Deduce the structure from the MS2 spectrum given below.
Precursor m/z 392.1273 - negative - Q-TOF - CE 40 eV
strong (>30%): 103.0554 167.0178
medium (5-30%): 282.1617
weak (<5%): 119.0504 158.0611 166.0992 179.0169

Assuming [M+HCOO]-, what neutral mass results? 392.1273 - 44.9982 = 347.1291 Da.
Mass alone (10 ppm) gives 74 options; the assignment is C17H21N3O3S, error -3.6 ppm, RDBE 9.
Annotated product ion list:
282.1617 C17H20N3O-, loss of CH2O4S
167.0178 C8H7O2S-, loss of C10H15N3O3
103.0554 C8H7-, loss of C10H15N3O5S
Bond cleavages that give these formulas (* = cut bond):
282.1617 *CC(CNC(=O)c1cn(C)nc1C(C)C)c1ccccc1*
167.0178 *C1CS(=O)(=O)c2ccccc21
This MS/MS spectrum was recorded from CC(C)c1nn(C)cc1C(=O)NCC1CS(=O)(=O)c2ccccc21, which has the formula C17H21N3O3S.
